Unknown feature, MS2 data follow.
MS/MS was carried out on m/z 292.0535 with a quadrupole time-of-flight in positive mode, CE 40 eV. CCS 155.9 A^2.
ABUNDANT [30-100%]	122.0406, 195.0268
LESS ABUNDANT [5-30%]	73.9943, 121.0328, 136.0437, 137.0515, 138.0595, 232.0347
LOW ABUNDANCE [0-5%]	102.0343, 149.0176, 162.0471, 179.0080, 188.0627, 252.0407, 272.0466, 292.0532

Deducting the [M+H]+ adduct from the precursor gives 292.0535 - 1.0073 = 291.0462 Da.
formula_candidates=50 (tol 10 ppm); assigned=C11H9F4N3S; error=+3.1 ppm; rdbe=7
Going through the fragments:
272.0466 C11H9F3N3S+, loss of hydrogen fluoride (FH)
252.0407 C11H8F2N3S+, loss of F2H2
232.0347 C11H7FN3S+, loss of F3H3
195.0268 C8H6FN3S+, loss of C3H4F3
179.0080 C8H4FN2S+, loss of C3H6F3N
So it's CC(Sc1nnc(-c2ccccc2F)[nH]1)C(F)(F)F, which fits C11H9F4N3S.
